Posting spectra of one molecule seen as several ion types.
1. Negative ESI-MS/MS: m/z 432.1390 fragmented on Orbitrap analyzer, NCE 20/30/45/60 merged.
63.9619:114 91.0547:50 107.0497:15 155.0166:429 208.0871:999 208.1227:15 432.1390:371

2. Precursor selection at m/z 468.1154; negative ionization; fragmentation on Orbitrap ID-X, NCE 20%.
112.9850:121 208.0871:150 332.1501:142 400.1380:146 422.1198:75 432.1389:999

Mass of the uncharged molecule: 433.1463 from 432.1390 as [M-H]-; 433.1460 from 468.1154 as [M+Cl]-.
Q: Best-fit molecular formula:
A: C24H23N3O3S
Q: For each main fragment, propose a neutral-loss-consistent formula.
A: from the [M+Cl]- precursor, 432.1389 C24H22N3O3S-; 208.0871 C13H10N3-
Q: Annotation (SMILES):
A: Cc1ccc(S(=O)(=O)CCCC(=O)Nc2ccccc2-c2nc3ccccc3[nH]2)cc1
